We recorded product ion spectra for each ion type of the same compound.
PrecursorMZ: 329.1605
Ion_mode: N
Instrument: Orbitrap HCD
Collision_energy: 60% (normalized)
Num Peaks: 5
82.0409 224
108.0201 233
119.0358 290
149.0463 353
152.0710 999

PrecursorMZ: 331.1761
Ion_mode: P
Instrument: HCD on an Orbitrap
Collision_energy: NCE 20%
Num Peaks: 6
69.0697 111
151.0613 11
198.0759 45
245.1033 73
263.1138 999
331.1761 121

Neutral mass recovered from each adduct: 330.1678 from 329.1605 as [M-H]-, 330.1688 from 331.1761 as [M+H]+.
1. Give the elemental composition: C17H22N4O3
2. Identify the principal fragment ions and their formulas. from the [M+H]+ precursor, 263.1138 C12H15N4O3+; 245.1033 C12H13N4O2+; 69.0697 C5H9+
3. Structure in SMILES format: CC(C1CC1)n1nccc1NC(=O)c1coc(C2CCOCC2)n1
4. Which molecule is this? N-[1-(1-cyclopropylethyl)-1H-pyrazol-5-yl]-2-(oxan-4-yl)-1,3-oxazole-4-carboxamide
